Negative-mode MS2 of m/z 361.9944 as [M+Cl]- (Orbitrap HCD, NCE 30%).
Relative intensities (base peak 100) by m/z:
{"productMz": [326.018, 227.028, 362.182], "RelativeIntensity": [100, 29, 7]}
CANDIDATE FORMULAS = C8H14ClF3NO5P (-0.1 ppm), C14H9N5OS2 (+0.4 ppm), C7H10ClF4N3O5 (+1.5 ppm), C11H10FN5O2S2 (-3.0 ppm), C12H14N3O2PS2 (-4.6 ppm); 45 CHNOPSFCl formulas within 5 ppm
FORMULA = C14H9N5OS2
PRECURSOR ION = C14H9ClN5OS2-
SMILES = O=C(Nc1ccc(-c2nn3cnnc3s2)cc1)c1cccs1
